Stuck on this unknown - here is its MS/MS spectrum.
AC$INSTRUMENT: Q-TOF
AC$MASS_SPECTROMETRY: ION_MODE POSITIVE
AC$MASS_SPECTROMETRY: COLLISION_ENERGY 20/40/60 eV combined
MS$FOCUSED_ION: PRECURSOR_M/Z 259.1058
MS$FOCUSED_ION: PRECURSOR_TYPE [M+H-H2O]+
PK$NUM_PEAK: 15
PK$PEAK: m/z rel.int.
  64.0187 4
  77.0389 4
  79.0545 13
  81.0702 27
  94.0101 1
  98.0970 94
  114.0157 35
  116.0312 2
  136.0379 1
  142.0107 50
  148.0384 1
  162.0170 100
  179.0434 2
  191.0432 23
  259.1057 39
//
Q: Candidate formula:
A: C12H15F3N2O2
Q: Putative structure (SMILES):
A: O=C(NCC1CCCC1O)c1ccc(C(F)(F)F)[nH]1
